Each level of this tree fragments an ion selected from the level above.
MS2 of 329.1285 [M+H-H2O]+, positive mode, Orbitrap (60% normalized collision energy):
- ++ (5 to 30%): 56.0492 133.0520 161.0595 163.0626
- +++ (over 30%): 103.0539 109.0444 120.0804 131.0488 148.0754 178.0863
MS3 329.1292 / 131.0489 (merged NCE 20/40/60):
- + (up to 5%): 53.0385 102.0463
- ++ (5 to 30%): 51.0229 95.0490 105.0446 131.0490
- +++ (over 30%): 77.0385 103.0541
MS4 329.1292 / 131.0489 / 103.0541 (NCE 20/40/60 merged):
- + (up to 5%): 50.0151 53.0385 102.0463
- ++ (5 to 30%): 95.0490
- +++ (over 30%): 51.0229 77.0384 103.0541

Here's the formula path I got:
C18H18FN2O3+, minus C9H11FN2O2 gives C9H7O+, minus CO gives C8H7+
Q: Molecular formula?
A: C18H19FN2O4
Q: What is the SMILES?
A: CC(O)(CNC(=O)NCc1ccc(F)cc1)c1ccc2c(c1)OCO2
